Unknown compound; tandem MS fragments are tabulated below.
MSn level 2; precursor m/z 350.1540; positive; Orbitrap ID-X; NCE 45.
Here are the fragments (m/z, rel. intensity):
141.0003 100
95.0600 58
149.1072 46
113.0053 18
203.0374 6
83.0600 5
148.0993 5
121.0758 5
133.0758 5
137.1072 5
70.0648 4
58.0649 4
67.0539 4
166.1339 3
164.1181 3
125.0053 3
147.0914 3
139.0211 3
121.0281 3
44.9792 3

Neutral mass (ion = [M+H]+): 350.1540 - 1.0073 = 349.1467 Da.
Searched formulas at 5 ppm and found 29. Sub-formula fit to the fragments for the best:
C10H23N9OS2 +0.1 ppm, 62%
C14H24FN3O4S -1.2 ppm, 98%
C17H23N3O3S +2.0 ppm, 98%
C12H24ClN7OS +4.5 ppm, 62%
C11H24N7O2PS +5.0 ppm, 98%
Tied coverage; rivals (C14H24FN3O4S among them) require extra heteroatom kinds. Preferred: C17H23N3O3S, +2.0 ppm, RDBE 8.
Can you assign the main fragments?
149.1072 C9H13N2+, loss of C8H11NO3S
148.0993 C9H12N2+, loss of C8H12NO3S
141.0003 C6H5O2S+, loss of C11H19N3O
121.0758 C7H9N2+, loss of C10H15NO3S
113.0053 C5H5OS+, loss of C12H19N3O2
95.0600 C5H7N2+, loss of C12H17NO3S
83.0600 C4H7N2+, loss of C13H17NO3S
The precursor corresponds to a C17H23N3O3S species with structure CCOc1ccccc1S(=O)(=O)N1CCCC(c2cnn(C)c2)C1.
A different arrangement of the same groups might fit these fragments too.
